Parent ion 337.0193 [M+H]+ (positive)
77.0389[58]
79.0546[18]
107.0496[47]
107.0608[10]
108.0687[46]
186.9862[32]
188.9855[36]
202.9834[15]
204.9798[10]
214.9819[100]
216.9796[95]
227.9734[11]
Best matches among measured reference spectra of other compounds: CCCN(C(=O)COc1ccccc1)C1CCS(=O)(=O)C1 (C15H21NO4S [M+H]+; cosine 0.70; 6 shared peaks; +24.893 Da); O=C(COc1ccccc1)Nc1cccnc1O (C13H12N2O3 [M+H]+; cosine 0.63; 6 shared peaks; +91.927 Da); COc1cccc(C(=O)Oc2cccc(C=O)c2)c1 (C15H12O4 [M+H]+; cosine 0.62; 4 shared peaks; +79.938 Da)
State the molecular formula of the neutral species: C14H13BrN2O3
Which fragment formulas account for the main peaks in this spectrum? 214.9819 C7H8BrN2O+; 186.9862 C6H8BrN2+; 108.0687 C6H8N2+; 107.0496 C7H7O+; 77.0389 C6H5+
What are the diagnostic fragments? 77.0389 = phenyl
Canonical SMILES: Cn1cc(Br)cc(NC(=O)COc2ccccc2)c1=O
State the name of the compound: N-(5-bromo-1-methyl-2-oxo-1,2-dihydropyridin-3-yl)-2-phenoxyacetamide
Instrument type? Bruker timsTOF Pro 2
Collision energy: 40 eV
CCS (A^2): 167.9
